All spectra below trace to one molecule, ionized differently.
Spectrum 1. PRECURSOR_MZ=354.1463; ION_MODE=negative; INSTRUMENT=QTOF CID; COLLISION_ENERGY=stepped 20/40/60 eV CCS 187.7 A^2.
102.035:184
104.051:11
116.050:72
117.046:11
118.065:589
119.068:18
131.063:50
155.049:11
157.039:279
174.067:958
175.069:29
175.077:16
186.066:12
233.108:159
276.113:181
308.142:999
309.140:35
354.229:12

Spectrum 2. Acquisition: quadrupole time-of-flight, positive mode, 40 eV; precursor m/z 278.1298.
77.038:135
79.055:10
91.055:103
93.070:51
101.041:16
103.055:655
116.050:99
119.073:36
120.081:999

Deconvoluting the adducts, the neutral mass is 309.1481 from 354.1463 as [M+HCOO]-; 309.1487 from 278.1298 as [M+H-CH3OH]+.
Formula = C18H19N3O2
Fragments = from the [M+H-CH3OH]+ precursor, 120.081 C8H10N+; 116.050 C8H6N+; 103.055 C8H7+; 91.055 C7H7+; 77.038 C6H5+
Smiles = COC(CNC(=O)NCc1ccc(C#N)cc1)c1ccccc1
